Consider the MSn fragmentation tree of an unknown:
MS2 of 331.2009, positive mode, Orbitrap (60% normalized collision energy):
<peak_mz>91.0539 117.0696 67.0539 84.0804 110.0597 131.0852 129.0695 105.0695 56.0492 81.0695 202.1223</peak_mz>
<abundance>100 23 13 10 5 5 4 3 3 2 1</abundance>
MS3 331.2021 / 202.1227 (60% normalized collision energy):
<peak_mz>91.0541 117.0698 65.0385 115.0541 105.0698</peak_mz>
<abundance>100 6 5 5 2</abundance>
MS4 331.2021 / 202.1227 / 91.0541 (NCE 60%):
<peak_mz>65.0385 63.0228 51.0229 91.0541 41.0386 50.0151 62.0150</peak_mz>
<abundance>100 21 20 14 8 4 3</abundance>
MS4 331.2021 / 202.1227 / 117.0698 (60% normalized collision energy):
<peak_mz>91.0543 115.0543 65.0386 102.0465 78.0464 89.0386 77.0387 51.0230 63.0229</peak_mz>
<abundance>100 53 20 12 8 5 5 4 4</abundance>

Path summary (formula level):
C19H27N2O3+, minus C6H11NO2 gives C13H16NO+, minus C6H9NO gives C7H7+
C19H27N2O3+, minus C6H11NO2 gives C13H16NO+, minus C4H7NO gives C9H9+
adduct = [M+H]+
formula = C19H26N2O3
smiles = O=C(O)C1CCN(C(=O)N2CCC(Cc3ccccc3)CC2)CC1
